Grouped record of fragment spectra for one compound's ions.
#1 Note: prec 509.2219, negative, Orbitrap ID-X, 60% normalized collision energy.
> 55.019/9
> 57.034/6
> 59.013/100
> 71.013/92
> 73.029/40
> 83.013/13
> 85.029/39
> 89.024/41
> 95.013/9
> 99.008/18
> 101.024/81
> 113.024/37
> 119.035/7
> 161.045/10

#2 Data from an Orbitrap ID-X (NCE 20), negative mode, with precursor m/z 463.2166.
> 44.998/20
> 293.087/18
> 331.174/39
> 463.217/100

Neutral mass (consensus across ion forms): 464.2237 from 509.2219 as [M+HCOO]-, 464.2239 from 463.2166 as [M-H]-
Composition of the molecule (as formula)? C21H36O11
Product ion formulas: from the [M-H]- precursor, 331.174 C16H27O7-, 293.087 C11H17O9-, 44.998 CHO2-
Structure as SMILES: CC12CCC(C(OC3OC(COC4OCC(O)(CO)C4O)C(O)C(O)C3O)C1)C(C)(C)O2
